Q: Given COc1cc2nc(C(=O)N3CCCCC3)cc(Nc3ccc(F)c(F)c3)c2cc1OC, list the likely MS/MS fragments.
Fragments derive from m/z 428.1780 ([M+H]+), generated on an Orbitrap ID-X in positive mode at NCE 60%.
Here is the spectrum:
'299.0627': 999 "C16H9F2N2O2+"
'271.0677': 824 "C15H9F2N2O+"
'315.0938': 816 "C17H13F2N2O2+"
'300.0705': 685 "C16H10F2N2O2+"
'284.0757': 285 "C16H10F2N2O+"
'333.1042': 276
'254.0649': 258 "C15H8F2N2+"
'270.0599': 75 "C15H8F2N2O+"
